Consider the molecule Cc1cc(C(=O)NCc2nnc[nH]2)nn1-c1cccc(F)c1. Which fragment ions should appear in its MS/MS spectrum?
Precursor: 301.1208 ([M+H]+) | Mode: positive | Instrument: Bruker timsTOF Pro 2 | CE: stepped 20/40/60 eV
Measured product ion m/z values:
301.121, 171
283.111, 163
203.062, 1000
202.078, 172
160.044, 307
148.056, 60
134.040, 72
133.033, 51
128.050, 25
107.030, 51
95.029, 39
82.040, 34
CCS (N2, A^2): 175.3
